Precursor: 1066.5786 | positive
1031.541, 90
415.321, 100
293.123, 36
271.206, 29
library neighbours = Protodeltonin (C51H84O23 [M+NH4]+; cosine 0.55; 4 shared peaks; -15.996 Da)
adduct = [M+NH4]+
formula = C51H84O22
precursor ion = C51H88NO22+
fragments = 1031.541 C51H83O21+; 293.123 C12H21O8+
rdbe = 10
np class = Terpenoids; Steroids
smiles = CC(CCC1(O)OC2CC3C4CC=C5CC(OC6OC(CO)C(OC7OC(C)C(O)C(O)C7O)C(O)C6OC6OC(C)C(O)C(O)C6O)CCC5(C)C4CCC3(C)C2C1C)COC1OC(CO)C(O)C(O)C1O
instrument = Orbitrap ID-X
collision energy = NCE 15
